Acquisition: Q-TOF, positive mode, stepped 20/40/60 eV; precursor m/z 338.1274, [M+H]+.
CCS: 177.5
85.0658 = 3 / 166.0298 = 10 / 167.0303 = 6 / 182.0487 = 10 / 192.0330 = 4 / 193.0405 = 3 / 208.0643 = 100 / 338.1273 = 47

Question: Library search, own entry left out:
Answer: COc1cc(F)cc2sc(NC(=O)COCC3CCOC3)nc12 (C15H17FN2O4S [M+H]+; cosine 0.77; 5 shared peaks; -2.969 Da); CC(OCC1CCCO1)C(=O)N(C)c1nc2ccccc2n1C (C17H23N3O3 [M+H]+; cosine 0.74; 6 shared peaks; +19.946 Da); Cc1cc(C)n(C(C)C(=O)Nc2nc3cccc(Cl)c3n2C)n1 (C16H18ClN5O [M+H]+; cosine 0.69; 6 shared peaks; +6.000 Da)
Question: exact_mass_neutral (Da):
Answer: 337.1193
Question: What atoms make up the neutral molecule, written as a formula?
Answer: C16H20ClN3O3
Question: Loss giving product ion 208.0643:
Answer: C6H10O3
Question: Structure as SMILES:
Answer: CC(OCC1CCCO1)C(=O)Nc1nc2cc(Cl)ccc2n1C
